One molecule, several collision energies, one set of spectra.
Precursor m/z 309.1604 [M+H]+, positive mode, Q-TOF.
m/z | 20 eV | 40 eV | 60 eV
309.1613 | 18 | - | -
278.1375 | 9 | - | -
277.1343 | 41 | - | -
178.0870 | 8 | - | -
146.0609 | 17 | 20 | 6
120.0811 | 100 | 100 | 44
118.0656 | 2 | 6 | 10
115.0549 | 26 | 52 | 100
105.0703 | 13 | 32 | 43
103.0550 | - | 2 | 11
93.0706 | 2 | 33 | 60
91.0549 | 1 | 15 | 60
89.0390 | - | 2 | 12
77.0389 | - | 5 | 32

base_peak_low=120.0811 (C8H10N+); base_peak_high=115.0549 (C9H7+)
{"formula": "C19H20N2O2", "smiles": "COCc1ccccc1CNC(=O)NCC#Cc1ccccc1"}
